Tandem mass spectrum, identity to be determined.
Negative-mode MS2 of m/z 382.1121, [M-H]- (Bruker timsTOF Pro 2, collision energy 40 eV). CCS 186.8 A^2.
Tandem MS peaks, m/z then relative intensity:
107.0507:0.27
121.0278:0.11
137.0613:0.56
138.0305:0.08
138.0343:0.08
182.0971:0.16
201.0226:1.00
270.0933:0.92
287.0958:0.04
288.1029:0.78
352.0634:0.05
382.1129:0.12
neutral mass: 383.1191
formula: C21H21NO4S
rdbe: 12
groups: methoxy; aniline nitrogen; sulfonamide; benzene ring
smiles: COc1ccc(OC)c(S(=O)(=O)Nc2ccccc2Cc2ccccc2)c1
